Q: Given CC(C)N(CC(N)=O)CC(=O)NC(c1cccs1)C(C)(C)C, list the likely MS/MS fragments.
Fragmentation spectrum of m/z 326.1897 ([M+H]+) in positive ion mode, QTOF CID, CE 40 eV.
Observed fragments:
m/z  int
69.0703  11
87.0554  7
97.0110  67
111.0267  74
119.0858  6
129.1024  6
153.0738  100
155.0690  5
Collision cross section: 181.0
